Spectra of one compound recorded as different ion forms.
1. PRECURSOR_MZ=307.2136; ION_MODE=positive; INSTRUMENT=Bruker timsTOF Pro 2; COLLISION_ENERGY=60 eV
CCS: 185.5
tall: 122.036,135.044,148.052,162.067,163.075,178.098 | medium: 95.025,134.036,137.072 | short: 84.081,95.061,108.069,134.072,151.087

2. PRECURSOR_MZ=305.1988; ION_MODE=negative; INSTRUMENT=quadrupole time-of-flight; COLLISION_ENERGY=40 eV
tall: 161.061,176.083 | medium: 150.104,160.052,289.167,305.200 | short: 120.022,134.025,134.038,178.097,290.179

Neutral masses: 306.2063 from 307.2136 as [M+H]+, 306.2061 from 305.1988 as [M-H]-.
What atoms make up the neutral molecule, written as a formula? C16H26N4O2
Major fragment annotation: from the [M+H]+ precursor, 178.098 C9H12N3O+, 162.067 C8H8N3O+, 148.052 C7H6N3O+, 137.072 C7H9N2O+, 122.036 C5H4N3O+
Predicted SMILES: CCOCC1CCN(C(=O)Nc2cnc(C(C)(C)C)nc2)C1
